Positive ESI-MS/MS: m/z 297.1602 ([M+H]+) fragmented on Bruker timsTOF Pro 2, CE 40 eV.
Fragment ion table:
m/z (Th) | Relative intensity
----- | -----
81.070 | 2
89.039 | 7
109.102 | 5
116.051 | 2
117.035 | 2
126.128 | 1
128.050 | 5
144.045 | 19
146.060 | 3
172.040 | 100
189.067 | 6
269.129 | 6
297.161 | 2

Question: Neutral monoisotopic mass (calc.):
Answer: 296.1525
Question: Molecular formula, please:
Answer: C18H20N2O2
Question: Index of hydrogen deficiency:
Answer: 10
Question: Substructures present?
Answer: amide, benzene ring, pyridine
Question: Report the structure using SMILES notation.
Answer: O=C(NCC1(C2CC2)CCC1)c1c[nH]c(=O)c2ccccc12
